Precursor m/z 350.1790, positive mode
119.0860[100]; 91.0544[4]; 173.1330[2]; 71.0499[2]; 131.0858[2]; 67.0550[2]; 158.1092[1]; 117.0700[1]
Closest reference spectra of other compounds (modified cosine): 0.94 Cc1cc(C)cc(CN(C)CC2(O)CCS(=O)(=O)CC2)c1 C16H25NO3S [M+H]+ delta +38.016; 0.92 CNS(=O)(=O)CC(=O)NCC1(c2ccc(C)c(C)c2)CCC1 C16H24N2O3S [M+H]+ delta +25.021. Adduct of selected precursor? [M+H]+. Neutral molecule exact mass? 349.1712. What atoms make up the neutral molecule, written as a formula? C19H27NO3S. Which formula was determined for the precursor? C19H28NO3S+. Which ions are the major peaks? 119.0860 C9H11+, 91.0544 C7H7+. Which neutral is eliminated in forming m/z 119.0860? C10H17NO3S. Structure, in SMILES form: Cc1ccc(C2(CNC(=O)C3(S(C)(=O)=O)CCC3)CCC2)cc1C. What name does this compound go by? N-{[1-(3,4-dimethylphenyl)cyclobutyl]methyl}-1-methanesulfonylcyclobutane-1-carboxamide. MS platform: Bruker timsTOF Pro 2. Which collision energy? 40 eV. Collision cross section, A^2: 181.0.
